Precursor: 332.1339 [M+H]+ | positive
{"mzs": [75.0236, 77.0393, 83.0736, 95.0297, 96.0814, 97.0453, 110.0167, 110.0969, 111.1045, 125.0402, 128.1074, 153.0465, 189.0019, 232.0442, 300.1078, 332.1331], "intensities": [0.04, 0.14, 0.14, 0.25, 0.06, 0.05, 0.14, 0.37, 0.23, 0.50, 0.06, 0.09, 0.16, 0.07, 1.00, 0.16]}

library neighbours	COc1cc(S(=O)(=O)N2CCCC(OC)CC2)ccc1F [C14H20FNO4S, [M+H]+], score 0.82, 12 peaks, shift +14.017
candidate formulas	C10H17F4N5O3 (-0.4 ppm), C15H22FNO4S (+3.8 ppm), C16H13N9 (-8.4 ppm), C10H25N3O5S2 (+9.2 ppm); 53 CHNOPSFCl formulas within 10 ppm
formula	C15H22FNO4S
neutral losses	CH4O (methanol) to 300.1078
groups	methoxy, sulfonamide, benzene ring, aryl fluoride
smiles	COCC1CCCCN(S(=O)(=O)c2ccc(F)c(OC)c2)C1
instrument	Bruker timsTOF Pro 2
collision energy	20/40/60 eV combined
ccs	169.7
